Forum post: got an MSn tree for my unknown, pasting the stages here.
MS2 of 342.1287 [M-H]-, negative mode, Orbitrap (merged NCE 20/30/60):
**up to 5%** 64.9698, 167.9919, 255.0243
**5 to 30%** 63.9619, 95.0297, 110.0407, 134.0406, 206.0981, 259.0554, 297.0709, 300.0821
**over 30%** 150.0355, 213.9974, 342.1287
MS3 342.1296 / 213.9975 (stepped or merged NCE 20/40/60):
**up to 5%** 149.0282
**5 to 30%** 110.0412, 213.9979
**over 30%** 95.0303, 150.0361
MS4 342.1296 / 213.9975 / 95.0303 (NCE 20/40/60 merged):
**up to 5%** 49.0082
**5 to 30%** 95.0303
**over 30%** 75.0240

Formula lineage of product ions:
C15H21FN3O3S-, minus C7H16N2 gives C8H5FNO3S-, minus C2HNO3S gives C6H4F-
{"formula": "C15H22FN3O3S", "smiles": "CC1CC(NS(=O)(=O)c2cc(F)ccc2NCC(=O)N(C)C)C1"}
